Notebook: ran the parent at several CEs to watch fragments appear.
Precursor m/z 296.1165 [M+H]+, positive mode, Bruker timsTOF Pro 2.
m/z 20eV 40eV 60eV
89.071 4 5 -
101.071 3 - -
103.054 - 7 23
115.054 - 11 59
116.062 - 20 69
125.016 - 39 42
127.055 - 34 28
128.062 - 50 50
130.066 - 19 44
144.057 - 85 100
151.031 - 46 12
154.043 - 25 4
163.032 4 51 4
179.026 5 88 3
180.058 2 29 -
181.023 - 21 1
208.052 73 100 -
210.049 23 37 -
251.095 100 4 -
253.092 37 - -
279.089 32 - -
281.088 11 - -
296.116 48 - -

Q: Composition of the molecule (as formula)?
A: C14H18ClN3O2
Q: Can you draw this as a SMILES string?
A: c1(Cl)ccc(C2CNCC2C(=O)NC(C)C(N)=O)cc1
Q: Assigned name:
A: (2S)-2-{[(3S,4R)-4-(4-chlorophenyl)pyrrolidin-3-yl]formamido}propanamide
